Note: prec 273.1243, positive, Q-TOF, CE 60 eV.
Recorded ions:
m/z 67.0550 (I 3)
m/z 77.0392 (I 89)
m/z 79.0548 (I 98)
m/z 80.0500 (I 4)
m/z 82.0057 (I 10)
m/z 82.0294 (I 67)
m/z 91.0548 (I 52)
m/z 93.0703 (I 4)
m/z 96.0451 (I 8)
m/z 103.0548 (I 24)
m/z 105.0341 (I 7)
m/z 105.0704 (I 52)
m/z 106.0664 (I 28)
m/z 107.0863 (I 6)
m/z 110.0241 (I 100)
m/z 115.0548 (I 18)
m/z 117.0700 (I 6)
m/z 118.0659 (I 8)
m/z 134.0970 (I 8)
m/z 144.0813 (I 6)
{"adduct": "[M+H]+", "formula": "C15H16N2O3", "smiles": "Cc1cc(CN2C(=O)C3C4C=CC(CC4)C3C2=O)no1"}
